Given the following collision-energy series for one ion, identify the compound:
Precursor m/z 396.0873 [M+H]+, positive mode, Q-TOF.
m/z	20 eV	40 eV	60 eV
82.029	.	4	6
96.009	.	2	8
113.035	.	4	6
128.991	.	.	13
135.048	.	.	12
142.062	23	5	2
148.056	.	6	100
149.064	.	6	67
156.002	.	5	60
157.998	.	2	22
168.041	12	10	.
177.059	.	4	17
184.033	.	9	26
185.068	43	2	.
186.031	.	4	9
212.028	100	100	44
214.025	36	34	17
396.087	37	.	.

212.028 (C10H8ClFNO+) is most intense at low collision energy but is overtaken by 148.056 (C9H7FN+) at high collision energy.
1. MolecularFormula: C16H15ClFN5O4
2. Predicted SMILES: O=C1NC(=O)C2(CN(C(=O)NC3CC(=O)N(c4ccc(Cl)c(F)c4)C3)C2)N1
3. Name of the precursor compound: N-[1-(4-chloro-3-fluorophenyl)-5-oxopyrrolidin-3-yl]-6,8-dioxo-2,5,7-triazaspiro[3.4]octane-2-carboxamide
